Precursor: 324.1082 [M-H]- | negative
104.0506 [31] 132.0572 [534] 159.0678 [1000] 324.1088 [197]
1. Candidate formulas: C16H18ClF2N3 (-0.8 ppm), C14H14F3N5O (+1.3 ppm), C16H20FNO3S (+2.1 ppm), C11H20F5NO2S (+6.1 ppm), C9H17F2N7O2S (+6.8 ppm); 47 CHNOPSFCl formulas within 10 ppm
2. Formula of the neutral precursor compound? C14H14F3N5O
3. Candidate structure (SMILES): O=C(NCC1CC1C(F)(F)F)Nc1cnn(-c2ccccc2)n1
4. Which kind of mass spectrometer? Bruker timsTOF Pro 2
5. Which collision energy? stepped 20/40/60 eV
6. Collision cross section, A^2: 176.7
